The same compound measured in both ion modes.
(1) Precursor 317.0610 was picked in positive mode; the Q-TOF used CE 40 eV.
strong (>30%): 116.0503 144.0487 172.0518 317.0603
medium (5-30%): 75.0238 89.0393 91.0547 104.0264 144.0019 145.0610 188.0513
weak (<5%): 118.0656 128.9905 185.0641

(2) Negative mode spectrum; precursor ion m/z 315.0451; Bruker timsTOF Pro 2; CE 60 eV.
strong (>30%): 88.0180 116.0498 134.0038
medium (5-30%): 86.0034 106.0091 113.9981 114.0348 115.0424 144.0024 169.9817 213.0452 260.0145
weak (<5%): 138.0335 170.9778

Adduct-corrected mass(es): 316.0537 from 317.0610 as [M+H]+; 316.0524 from 315.0451 as [M-H]-.
Formula: C15H10ClFN4O
Fragments: from the [M+H]+ precursor, 185.0641 C12H8FN+; 144.0019 C6H4ClFN+; 128.9905 C6H3ClF+
Smiles: Clc1cc(F)cc(NC(=O)c2cccc(-n3ccnn3)c2)c1
Name: N-(3-chloro-5-fluorophenyl)-3-(1H-1,2,3-triazol-1-yl)benzamide
